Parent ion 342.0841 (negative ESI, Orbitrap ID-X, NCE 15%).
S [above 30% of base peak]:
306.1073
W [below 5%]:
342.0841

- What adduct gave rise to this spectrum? [M+Cl]-
- So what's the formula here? C12H16F3N3O3
- Which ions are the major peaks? 306.1073 C12H15F3N3O3-
- Characteristic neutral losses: ClH (hydrogen chloride) to 306.1073
- IHD? 5
- Can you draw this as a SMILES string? Cc1c(C(=O)NC2(CCO)CCOC2)n[nH]c1C(F)(F)F
